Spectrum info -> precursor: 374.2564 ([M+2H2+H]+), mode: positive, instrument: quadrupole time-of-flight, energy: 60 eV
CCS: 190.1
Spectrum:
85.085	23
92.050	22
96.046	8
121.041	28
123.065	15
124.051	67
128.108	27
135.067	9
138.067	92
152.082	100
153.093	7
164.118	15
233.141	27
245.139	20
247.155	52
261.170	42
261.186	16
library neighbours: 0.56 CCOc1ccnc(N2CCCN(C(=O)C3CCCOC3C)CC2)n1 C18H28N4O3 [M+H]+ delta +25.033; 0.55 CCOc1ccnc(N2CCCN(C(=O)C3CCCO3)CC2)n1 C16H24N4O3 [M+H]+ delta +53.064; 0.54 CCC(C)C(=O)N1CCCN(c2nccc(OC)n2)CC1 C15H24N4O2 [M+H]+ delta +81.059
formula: C20H27N5O2
fragments: 261.170 C14H21N4O+, 247.155 C13H19N4O+, 152.082 C7H10N3O+, 138.067 C6H8N3O+, 124.051 C5H6N3O+
groups: tertiary amine; urea; benzene ring; pyrazole
smiles: O=C(NCCN1CCc2ccccc2C1)Nc1ccnn1CC1CCOC1
name: 3-{1-[(oxolan-3-yl)methyl]-1H-pyrazol-5-yl}-1-[2-(1,2,3,4-tetrahydroisoquinolin-2-yl)ethyl]urea
